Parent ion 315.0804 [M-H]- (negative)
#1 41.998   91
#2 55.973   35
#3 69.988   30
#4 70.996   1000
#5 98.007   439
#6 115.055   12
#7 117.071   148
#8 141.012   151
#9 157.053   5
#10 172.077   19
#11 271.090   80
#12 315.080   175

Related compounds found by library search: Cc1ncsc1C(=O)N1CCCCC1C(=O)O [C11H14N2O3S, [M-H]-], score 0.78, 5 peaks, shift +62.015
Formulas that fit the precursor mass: C16H16N2O3S (-1.5 ppm), C14H10F2N6O (-2.3 ppm), C8H15ClF2N6O3 (+4.6 ppm); 34 CHNOPSFCl formulas within 5 ppm
From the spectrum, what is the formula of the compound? C16H16N2O3S
Fragment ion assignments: 271.090 C15H15N2OS-; 141.012 C5H5N2OS-; 117.071 C9H9-; 98.007 C4H4NS-; 41.998 CNO-
Which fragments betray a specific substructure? 41.998 = cyanate
Translate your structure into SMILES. Cc1ncsc1C(=O)N1CC(C(=O)O)C(c2ccccc2)C1
Which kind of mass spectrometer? Orbitrap ID-X, MSn scans merged into one pseudo-MS2
Energy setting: stepped or merged NCE 20/30/40/60
